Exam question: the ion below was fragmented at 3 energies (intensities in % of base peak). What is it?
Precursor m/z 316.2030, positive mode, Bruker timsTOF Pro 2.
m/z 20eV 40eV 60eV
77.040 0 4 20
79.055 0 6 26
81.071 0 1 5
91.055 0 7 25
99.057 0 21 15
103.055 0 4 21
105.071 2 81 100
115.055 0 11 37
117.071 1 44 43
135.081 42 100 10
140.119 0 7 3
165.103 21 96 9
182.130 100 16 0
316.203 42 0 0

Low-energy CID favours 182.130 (C9H16N3O+), whereas high-energy CID favours 105.071 (C8H9+).
adduct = [M+H]+
fragments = 182.130 C9H16N3O+, 165.103 C9H13N2O+, 135.081 C9H11O+, 117.071 C9H9+, 115.055 C9H7+, 105.071 C8H9+, 103.055 C8H7+, 99.057 C4H7N2O+
formula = C18H25N3O2
smiles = c1(CO)cccc(C(C)NC2CCC(Cc3nnc(C)o3)C2)c1
